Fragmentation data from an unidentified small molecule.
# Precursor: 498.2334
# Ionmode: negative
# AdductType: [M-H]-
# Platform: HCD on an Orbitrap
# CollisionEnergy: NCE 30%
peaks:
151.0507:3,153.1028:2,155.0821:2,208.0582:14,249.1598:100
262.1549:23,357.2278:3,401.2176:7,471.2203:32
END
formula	C23H32F3N5O4
name	Nirmatrelvir
smiles	CC(C)(C)C(NC(=O)C(F)(F)F)C(=O)N1CC2C(C1C(=O)NC(C#N)CC1CCNC1=O)C2(C)C
